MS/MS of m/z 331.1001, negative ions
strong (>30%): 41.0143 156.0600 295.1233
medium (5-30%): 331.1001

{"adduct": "[M+Cl]-", "formula": "C13H20N4O2S", "neutral_losses": "ClH (hydrogen chloride) to 295.1233", "name": "3-(3-tert-butyl-1,2,4-thiadiazol-5-yl)-1-[(1S,4R)-4-(hydroxymethyl)cyclopent-2-en-1-yl]urea", "smiles": "n1c(C(C)(C)C)nsc1NC(=O)NC1C=CC(CO)C1", "instrument": "Orbitrap ID-X, MSn scans merged into one pseudo-MS2", "collision_energy": "merged NCE 15/20/40/60"}
